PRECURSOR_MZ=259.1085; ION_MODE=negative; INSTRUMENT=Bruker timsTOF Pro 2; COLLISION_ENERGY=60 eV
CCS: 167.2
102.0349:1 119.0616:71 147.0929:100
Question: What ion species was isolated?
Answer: [M-H]-
Question: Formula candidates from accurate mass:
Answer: C14H16N2O3 (-1.2 ppm), C9H19F3N2OS (-4.8 ppm), C13H21ClO3 (-8.2 ppm); 17 CHNOPSFCl formulas within 10 ppm
Question: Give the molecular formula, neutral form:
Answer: C14H16N2O3
Question: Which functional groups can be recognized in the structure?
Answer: carboxylic acid, amide, pyridine
Question: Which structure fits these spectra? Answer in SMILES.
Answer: O=C(O)C1(C(=O)Nc2cnc3c(c2)CCCC3)CC1
